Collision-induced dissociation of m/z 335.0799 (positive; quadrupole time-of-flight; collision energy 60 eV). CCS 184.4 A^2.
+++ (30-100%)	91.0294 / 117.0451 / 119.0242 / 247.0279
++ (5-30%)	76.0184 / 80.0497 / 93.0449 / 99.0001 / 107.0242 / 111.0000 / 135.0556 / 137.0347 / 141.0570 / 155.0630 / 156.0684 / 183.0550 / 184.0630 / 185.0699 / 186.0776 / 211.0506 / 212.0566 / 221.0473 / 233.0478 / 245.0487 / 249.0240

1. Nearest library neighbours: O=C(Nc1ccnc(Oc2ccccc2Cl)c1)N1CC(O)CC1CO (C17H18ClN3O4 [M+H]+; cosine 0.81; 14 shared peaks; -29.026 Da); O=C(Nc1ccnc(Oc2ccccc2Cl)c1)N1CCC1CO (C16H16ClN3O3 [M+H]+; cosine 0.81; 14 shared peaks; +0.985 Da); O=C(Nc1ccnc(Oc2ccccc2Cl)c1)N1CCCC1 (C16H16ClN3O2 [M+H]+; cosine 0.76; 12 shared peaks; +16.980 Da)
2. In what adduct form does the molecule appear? [M+H]+
3. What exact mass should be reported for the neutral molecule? 334.0720
4. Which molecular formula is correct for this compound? C16H15ClN2O4
5. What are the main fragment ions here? 247.0279 C12H8ClN2O2+; 211.0506 C12H7N2O2+; 119.0242 C6H3N2O+; 117.0451 C7H5N2+; 91.0294 C5H3N2+
6. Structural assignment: O=C(Nc1ccc(Oc2ccc(Cl)cc2)nc1)C1COCCO1
